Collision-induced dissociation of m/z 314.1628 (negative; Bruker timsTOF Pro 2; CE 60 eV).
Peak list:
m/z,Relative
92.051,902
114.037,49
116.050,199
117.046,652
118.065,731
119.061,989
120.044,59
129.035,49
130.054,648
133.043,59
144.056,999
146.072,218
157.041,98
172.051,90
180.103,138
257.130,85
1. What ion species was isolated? [M-H]-
2. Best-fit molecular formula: C16H21N5O2
3. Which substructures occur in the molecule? amide, benzene ring
4. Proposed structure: C1CC(CCC(=O)Nc2ccc(Cc3nnn[nH]3)cc2)CCO1
